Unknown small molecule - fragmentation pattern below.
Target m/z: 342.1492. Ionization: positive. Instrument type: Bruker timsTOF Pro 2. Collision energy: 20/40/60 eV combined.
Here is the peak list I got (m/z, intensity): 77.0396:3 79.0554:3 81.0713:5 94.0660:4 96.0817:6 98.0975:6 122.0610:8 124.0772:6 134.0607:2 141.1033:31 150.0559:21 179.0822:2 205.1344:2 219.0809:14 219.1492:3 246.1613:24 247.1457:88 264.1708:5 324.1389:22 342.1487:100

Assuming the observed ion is [M+H]+, M is 342.1492 - 1.0073 = 341.1419 Da.
54 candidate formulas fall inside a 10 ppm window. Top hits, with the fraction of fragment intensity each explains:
C15H21ClFN5O +0.2 ppm, 98%
C14H21FN5O2P +0.7 ppm, 100%
C13H17F2N7O2 +2.2 ppm, 98%
C15H23N3O4S +2.9 ppm, 100%
C13H20FN7OS -4.3 ppm, 100%
Coverage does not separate C15H23N3O4S from C14H21FN5O2P; the formula is C15H23N3O4S (+2.9 ppm, RDBE 6).
Key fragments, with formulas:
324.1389 C15H22N3O3S+, loss of water (H2O)
247.1457 C14H19N2O2+, loss of CH5NO2S
246.1613 C14H20N3O+, loss of CH4O3S
219.0809 C8H15N2O3S+, loss of C7H9NO
150.0559 C8H8NO2+, loss of C7H16N2O2S
141.1033 C7H13N2O+, loss of C8H11NO3S
122.0610 C7H8NO+, loss of C8H16N2O3S
Fragmentation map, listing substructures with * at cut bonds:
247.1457 *CC1CCCCN1C(=O)c1noc2c1CCCC2
219.0809 *C(=O)N1CCCCC1CNS(C)(=O)=O
150.0559 *C(=O)c1noc2c1CCCC2
141.1033 *NCC1CCCCN1C(*)=O
The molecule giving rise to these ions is CS(=O)(=O)NCC1CCCCN1C(=O)c1noc2c1CCCC2 (C15H23N3O4S).
